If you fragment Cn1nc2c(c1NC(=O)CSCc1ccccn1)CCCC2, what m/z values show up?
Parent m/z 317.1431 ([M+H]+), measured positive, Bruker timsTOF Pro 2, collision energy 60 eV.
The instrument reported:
196.092=0.225 [C9H14N3S+]|178.098=0.697 [C9H12N3O+]|169.080=1.000|152.119=0.578 [C8H14N3+]|
150.103=0.818 [C8H12N3+]|138.038=0.357 [C7H8NS+]|136.051=0.407 [C6H6N3O+]|127.033=0.247|
124.022=0.921 [C6H6NS+]|110.072=0.368 [C5H8N3+]|93.057=0.359 [C6H7N+]|92.050=0.719 [C6H6N+]
